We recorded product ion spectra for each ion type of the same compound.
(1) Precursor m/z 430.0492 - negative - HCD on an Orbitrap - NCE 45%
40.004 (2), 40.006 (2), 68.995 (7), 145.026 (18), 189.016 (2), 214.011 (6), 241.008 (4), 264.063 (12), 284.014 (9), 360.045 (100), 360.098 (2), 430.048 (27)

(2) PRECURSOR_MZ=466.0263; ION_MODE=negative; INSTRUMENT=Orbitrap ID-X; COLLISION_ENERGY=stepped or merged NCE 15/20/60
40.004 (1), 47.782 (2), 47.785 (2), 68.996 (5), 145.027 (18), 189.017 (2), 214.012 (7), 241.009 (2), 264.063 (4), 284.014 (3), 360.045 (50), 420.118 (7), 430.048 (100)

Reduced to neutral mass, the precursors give 431.0565 from 430.0492 as [M-H]-; 431.0569 from 466.0263 as [M+Cl]-.
1. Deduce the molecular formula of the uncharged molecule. C17H10F9NO2
2. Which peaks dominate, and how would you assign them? from the [M-H]- precursor, 145.026 C7H4F3-, 68.995 CF3-
3. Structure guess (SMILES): O=C(Nc1ccc(C(O)(C(F)(F)F)C(F)(F)F)cc1)c1ccc(C(F)(F)F)cc1
